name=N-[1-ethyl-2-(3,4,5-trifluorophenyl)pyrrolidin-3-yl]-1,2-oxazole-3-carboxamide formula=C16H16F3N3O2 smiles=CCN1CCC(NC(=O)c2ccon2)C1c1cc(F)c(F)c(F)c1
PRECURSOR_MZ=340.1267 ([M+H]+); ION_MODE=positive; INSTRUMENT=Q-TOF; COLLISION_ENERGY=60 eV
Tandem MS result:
strong (>30%): 198.053 182.032 171.042 151.036 145.027 133.046 96.009
medium (5-30%): 200.068
Ion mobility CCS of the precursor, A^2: 177.0
